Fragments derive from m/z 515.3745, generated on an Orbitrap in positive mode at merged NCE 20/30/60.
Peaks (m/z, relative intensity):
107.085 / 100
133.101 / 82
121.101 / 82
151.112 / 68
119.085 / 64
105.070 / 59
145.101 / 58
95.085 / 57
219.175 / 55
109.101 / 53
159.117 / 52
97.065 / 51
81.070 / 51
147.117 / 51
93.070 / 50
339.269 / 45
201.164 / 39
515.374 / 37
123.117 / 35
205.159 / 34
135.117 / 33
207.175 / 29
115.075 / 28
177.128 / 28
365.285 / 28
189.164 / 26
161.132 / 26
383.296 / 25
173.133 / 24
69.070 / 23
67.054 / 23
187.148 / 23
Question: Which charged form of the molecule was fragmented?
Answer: [M+H-H2O]+
Question: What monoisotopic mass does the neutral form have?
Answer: 532.3764
Question: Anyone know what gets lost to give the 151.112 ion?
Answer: C22H36O4
Question: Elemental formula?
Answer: C32H52O6
Question: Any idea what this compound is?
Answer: alisol A 24-acetate
Question: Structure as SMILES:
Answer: CC(=O)OC(C(O)CC(C)C1=C2CC(O)C3C4(C)CCC(=O)C(C)(C)C4CCC3(C)C2(C)CC1)C(C)(C)O
Question: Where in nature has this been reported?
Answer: Phellodendron amurense, Alisma plantago-aquatica
